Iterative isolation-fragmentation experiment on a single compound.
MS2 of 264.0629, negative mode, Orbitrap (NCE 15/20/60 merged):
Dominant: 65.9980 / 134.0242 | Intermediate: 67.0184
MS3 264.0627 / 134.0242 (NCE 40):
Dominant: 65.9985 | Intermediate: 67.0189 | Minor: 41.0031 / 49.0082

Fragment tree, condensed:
C11H10N3O5-, minus C4H6N2O3 gives C7H4NO2-
Question: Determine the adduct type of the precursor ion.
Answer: [M-H]-
Question: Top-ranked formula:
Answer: C11H11N3O5
Question: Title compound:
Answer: 3-{[5-(furan-2-yl)-1,2-oxazol-3-yl]formamido}-2-hydroxypropanamide
Question: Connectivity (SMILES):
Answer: NC(=O)C(O)CNC(=O)c1cc(-c2ccco2)on1
